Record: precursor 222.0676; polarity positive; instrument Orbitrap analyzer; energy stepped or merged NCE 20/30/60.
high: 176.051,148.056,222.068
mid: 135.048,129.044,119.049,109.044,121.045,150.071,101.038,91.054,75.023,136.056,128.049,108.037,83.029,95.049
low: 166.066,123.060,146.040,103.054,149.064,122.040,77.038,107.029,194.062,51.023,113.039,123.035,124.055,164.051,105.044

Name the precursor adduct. [M+H]+
Neutral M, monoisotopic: 221.0601
What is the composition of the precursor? C10H9FN3O2+
Major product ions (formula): 109.044 C7H6F+, 108.037 C7H5F+, 91.054 C7H7+, 75.023 C6H3+
Label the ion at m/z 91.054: C7H7+
Which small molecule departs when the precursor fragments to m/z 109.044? C3H3N3O2
Do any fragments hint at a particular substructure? 109.044 = fluorobenzyl
Which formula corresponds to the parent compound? C10H8FN3O2
Total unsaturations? 8
Substructures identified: carboxylic acid; benzene ring; aryl fluoride
Proposed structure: Cc1cc(F)ccc1-n1cc(C(=O)O)nn1
